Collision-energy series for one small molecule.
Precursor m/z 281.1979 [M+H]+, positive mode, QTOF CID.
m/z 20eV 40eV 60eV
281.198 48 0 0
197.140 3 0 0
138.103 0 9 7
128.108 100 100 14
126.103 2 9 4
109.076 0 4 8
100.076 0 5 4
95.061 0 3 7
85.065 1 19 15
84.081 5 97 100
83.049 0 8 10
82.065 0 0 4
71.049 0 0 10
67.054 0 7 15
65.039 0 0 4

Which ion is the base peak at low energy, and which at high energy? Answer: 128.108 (C7H14NO+) and 84.081 (C5H10N+), respectively.
Give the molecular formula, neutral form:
C14H24N4O2
Predicted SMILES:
Cc1nn(C)c(C)c1NC(=O)CN(C)CC1CCCO1
